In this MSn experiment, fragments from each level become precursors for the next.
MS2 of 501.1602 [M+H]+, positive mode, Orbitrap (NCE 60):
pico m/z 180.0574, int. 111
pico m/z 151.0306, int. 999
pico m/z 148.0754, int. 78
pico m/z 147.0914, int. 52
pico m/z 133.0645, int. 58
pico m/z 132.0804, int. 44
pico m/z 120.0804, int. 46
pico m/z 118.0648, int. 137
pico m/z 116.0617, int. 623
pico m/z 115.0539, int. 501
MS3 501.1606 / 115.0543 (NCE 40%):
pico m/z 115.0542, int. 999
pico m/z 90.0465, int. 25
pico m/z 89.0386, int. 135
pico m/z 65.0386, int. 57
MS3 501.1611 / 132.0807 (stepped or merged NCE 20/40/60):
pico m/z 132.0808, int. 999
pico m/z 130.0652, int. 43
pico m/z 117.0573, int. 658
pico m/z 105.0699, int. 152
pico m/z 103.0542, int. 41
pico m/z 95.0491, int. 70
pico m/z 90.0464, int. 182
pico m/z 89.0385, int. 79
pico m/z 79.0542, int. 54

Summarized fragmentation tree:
C26H30ClN2O4S+, minus C17H23ClN2O4S gives C9H7+
C26H30ClN2O4S+, minus C17H20ClNO4S gives C9H10N+
Which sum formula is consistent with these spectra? C26H29ClN2O4S
What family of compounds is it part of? Benzenoids > Benzene and substituted derivatives > Sulfanilides
What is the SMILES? COc1ccc(S(=O)(=O)N(CCO)c2ccccc2CN(C)CC=Cc2ccc(Cl)cc2)cc1
Annotated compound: kn-93
